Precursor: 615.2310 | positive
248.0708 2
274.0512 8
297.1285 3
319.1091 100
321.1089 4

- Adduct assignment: [2M+Na]+
- Assigned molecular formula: C14H20N2O3S
- IHD? 6
- Compound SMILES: CCNC(=O)NC(=O)C(C)SCc1cccc(OC)c1
- Instrument: Bruker timsTOF Pro 2
- Energy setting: stepped 20/40/60 eV
- CCS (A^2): 235.4
